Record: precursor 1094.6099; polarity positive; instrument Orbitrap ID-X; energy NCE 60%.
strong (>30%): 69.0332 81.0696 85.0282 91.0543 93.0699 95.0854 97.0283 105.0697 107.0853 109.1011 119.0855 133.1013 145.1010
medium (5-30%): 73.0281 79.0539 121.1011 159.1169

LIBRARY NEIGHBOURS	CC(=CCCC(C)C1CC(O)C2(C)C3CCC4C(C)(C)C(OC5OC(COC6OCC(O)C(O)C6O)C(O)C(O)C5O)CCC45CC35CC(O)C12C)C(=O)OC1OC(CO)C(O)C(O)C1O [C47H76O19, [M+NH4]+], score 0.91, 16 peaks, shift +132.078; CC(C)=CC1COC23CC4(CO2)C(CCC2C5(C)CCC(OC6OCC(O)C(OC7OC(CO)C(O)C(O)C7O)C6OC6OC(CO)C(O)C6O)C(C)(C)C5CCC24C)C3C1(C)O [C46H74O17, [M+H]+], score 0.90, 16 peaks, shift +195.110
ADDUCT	[M+NH4]+
FORMULA	C53H88O22
PRECURSOR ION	C53H92NO22+
FRAGMENTS	97.0283 C5H5O2+, 85.0282 C4H5O2+, 81.0696 C6H9+, 73.0281 C3H5O2+, 69.0332 C4H5O+
CLASS	Terpene glycosides
NP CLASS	Terpenoids > Triterpenoids
GROUPS	alcohol, glycoside
SMILES	CC1(C)CCC2(COC3OC(CO)C(O)C(O)C3O)C(O)CC3(C)C(=CCC4C5(C)CCC(OC6OC(COC7OC(COC8OCC(O)C(O)C8O)C(O)C(O)C7O)C(O)C(O)C6O)C(C)(C)C5CCC43C)C2C1
REPORTED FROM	Gymnema sylvestre
